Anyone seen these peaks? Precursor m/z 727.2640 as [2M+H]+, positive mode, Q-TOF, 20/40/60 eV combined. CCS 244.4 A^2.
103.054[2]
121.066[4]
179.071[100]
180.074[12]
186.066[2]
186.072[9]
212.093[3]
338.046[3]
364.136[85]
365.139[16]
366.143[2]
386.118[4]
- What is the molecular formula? C19H19F2NO4
- Structural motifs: carboxylic acid, amide, benzene ring, aryl fluoride
- Tentative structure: CC(NC(=O)C(C)c1c(F)cccc1F)c1ccc(OCC(=O)O)cc1
- Structure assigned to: 2-(4-{1-[2-(2,6-difluorophenyl)propanamido]ethyl}phenoxy)acetic acid
